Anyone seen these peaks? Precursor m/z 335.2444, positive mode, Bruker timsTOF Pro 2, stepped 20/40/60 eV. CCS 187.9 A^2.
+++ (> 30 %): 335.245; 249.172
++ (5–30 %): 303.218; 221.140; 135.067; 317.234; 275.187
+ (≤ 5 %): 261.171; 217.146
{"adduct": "[M+H]+", "candidate_formulas": "C18H30N4O2 (+0.7 ppm), C13H31ClN8 (+3.3 ppm), C17H35ClN2O2 (-4.7 ppm), C11H27FN10O (+5.4 ppm), C16H29F3N4 (+8.1 ppm); 13 CHNOPSFCl formulas within 10 ppm", "formula": "C18H30N4O2", "precursor_ion": "C18H31N4O2+", "fragments": "317.234 C18H29N4O+; 303.218 C17H27N4O+; 249.172 C13H21N4O+; 221.140 C11H17N4O+; 135.067 C6H7N4+", "groups": "alcohol, methoxy, piperidine, pyrimidine", "smiles": "COC1CCN(c2cc(N3CCC(C)(O)CC3)ncn2)CC1(C)C"}
